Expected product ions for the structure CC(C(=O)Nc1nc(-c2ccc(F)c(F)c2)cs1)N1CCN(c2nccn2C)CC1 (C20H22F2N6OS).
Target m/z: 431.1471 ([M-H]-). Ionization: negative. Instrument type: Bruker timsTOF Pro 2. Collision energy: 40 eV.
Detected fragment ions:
210.0064 (46), 211.0138 (36), 239.0218 (4), 261.1462 (43), 266.0325 (3), 308.0662 (2), 431.1461 (100)
Collision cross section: 209.9
